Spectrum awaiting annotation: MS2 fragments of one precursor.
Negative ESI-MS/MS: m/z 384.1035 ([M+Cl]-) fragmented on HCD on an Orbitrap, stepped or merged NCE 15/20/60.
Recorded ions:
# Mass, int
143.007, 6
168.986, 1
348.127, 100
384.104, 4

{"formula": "C18H21ClFN3O", "smiles": "Cc1cc(NC(=O)Cc2ccc(F)c(Cl)c2)n(C2CCCCC2)n1"}
